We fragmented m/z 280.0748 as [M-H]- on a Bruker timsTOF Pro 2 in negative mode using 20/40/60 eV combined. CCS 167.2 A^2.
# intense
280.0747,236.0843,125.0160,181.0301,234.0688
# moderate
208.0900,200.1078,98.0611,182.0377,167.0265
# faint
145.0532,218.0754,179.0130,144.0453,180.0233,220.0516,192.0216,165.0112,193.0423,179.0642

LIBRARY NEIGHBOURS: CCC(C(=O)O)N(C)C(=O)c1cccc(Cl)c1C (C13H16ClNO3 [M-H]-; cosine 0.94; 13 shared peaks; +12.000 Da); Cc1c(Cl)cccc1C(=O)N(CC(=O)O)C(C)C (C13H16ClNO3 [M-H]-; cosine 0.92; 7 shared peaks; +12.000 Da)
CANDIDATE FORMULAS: C14H16ClNO3 (+0.7 ppm), C10H9F2N7O (-5.6 ppm), C13H13F2N3S (+8.0 ppm); 31 CHNOPSFCl formulas within 10 ppm
FORMULA: C14H16ClNO3
SMILES: Cc1c(Cl)cccc1C(=O)N(CC(=O)O)CC1CC1
